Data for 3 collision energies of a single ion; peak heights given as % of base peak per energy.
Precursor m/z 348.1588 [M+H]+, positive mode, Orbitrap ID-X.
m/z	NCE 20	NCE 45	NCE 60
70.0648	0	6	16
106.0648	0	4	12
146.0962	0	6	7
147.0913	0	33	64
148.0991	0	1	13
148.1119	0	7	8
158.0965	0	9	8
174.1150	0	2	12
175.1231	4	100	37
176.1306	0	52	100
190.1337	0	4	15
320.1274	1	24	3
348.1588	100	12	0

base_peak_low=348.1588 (C17H23ClN5O+); base_peak_high=176.1306 (C11H16N2+)
Question: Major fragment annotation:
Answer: 320.1274 C15H19ClN5O+; 190.1337 C11H16N3+; 176.1306 C11H16N2+; 175.1231 C11H15N2+; 174.1150 C11H14N2+; 148.0991 C9H12N2+; 147.0913 C9H11N2+; 106.0648 C7H8N+
Question: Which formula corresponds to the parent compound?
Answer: C17H22ClN5O
Question: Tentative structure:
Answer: CCOc1nc(NCc2cc(C)nc(N3CCCC3)c2)ncc1Cl
